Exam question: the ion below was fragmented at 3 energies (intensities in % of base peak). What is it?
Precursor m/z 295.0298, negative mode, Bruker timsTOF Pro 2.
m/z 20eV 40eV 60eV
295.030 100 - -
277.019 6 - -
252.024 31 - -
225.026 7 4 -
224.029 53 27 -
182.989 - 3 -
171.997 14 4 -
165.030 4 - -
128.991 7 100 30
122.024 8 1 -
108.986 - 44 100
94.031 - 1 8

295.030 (C13H9ClFN2O3-) dominates at low energy and 108.986 (C6H2Cl-) at high energy.
ADDUCT	[M-H]-
FORMULA	C13H10ClFN2O3
SMILES	NC(=O)c1ccc(CNC(=O)c2ccc(Cl)c(F)c2)o1
